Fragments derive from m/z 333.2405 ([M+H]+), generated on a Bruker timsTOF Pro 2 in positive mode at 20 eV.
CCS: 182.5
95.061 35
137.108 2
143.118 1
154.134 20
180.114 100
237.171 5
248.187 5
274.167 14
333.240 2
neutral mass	332.2325
candidate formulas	C14H29FN6O2 (-1.1 ppm), C19H31F3O (+1.6 ppm), C17H28N6O (+2.3 ppm); 14 CHNOPSFCl formulas within 10 ppm
formula	C17H28N6O
fragments	274.167 C14H20N5O+; 237.171 C12H21N4O+; 180.114 C9H14N3O+; 154.134 C8H16N3+; 95.061 C5H7N2+
smiles	CCCN(Cc1cnn(C)c1)C(=O)NC(C)Cn1nc(C)cc1C
